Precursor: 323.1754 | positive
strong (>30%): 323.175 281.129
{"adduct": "[M+H]+", "candidate_formulas": "C20H22N2O2 (0.0 ppm), C12H26N4O4S (+2.0 ppm), C14H28Cl2N4 (-3.0 ppm); 14 CHNOPSFCl formulas within 5 ppm", "formula": "C20H22N2O2", "rdbe": "11", "smiles": "c1(O)ccc2c(c1)c(-c1ccc(C(C)C)cc1)nc(=O)n2C(C)C", "instrument": "Orbitrap ID-X", "collision_energy": "20% (normalized)"}
